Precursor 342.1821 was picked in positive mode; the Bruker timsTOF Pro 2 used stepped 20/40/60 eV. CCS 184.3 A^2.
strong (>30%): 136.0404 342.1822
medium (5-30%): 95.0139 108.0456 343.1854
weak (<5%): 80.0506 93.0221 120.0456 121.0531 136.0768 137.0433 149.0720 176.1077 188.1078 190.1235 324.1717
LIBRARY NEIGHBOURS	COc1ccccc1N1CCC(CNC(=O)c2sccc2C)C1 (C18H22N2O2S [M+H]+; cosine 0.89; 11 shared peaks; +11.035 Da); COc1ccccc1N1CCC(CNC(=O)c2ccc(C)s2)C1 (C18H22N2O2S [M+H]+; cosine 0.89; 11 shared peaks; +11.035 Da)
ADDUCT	[M+H]+
FORMULA	C19H23N3O3
FRAGMENTS	190.1235 C12H16NO+; 188.1078 C12H14NO+; 176.1077 C11H14NO+; 136.0404 C7H6NO2+; 121.0531 C7H7NO+; 120.0456 C7H6NO+; 108.0456 C6H6NO+
SMILES	COc1ccc(C(=O)NCC2CCN(c3ccccc3OC)C2)cn1
NAME	6-methoxy-N-{[1-(2-methoxyphenyl)pyrrolidin-3-yl]methyl}pyridine-3-carboxamide
